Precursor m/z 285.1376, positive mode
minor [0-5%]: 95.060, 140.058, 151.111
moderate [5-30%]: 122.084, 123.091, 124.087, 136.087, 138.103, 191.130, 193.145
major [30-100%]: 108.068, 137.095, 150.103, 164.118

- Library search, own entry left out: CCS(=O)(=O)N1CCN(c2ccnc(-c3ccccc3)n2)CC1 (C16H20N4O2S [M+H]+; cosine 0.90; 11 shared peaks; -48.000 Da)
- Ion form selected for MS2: [M+H]+
- Candidate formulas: C12H20N4O2S (-1.3 ppm), C12H26ClO3P (-1.7 ppm), C12H17F5N2 (-3.0 ppm), C14H21ClN2O2 (+4.1 ppm); 13 CHNOPSFCl formulas within 5 ppm
- Molecular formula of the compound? C12H20N4O2S
- Resolved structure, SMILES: c1c(C)nc(C)nc1N1CCN(S(=O)(=O)CC)CC1
- Which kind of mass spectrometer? Orbitrap ID-X
- Collision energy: NCE 60%
